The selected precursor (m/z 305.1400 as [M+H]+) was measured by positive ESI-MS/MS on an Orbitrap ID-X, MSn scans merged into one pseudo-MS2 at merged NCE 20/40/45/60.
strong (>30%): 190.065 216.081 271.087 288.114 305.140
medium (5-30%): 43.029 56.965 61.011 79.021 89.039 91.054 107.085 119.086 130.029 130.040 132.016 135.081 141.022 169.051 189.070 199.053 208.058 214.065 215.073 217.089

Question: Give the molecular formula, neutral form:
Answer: C18H16N4O
Question: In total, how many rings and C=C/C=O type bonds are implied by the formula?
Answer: 13
Question: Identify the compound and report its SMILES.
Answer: N=C(N)c1ccc(-c2ccc(-c3ccc(C(=N)N)cc3)o2)cc1
Question: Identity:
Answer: Furamidine
